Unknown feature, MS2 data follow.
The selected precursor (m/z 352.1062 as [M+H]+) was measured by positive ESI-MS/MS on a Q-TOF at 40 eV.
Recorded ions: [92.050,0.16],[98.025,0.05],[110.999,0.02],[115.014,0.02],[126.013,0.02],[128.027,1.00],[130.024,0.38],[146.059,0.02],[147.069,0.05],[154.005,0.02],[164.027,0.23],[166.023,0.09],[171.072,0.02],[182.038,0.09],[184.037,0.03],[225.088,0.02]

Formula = C16H18ClN3O4
Smiles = CCCCN1C(=O)C(=O)N(CCC(=O)Nc2ccccc2Cl)C1=O
Name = 3-(3-butyl-2,4,5-trioxoimidazolidin-1-yl)-N-(2-chlorophenyl)propanamide
